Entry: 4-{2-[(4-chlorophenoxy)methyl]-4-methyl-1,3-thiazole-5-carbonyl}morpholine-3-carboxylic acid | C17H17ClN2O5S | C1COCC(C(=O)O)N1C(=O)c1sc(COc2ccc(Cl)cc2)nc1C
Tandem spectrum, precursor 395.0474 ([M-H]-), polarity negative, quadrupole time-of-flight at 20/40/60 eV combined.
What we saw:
{"peaks": [[126.996, 100], [238.010, 41], [281.999, 17], [166.007, 14], [395.047, 9], [202.034, 2]]}
CCS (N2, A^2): 187.0
